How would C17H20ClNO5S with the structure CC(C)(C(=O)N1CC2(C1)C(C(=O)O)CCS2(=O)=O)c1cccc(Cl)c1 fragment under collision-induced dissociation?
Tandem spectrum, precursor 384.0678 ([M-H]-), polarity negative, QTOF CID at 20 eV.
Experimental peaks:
* 121.0528: 6
* 153.0477: 72 = C9H10Cl-
* 274.1016: 42 = C16H17ClNO-
* 276.1167: 26 = C16H19ClNO-
* 318.0911: 62 = C17H17ClNO3-
* 320.1068: 47 = C17H19ClNO3-
* 340.0784: 16 = C16H19ClNO3S-
* 384.0687: 100 = C17H19ClNO5S-
